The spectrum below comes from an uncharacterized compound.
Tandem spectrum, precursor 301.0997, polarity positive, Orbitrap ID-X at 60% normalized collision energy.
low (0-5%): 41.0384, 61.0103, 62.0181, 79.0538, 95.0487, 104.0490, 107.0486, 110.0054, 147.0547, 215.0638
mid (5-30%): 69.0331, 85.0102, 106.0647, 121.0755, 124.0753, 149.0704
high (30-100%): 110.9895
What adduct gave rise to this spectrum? [M+H]+. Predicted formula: C16H16N2O2S. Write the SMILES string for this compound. Cc1c(NC(=O)c2cccs2)cccc1NC(=O)C1CC1. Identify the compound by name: N-{3-[(cyclopropylcarbonyl)amino]-2-methylphenyl}thiophene-2-carboxamide.
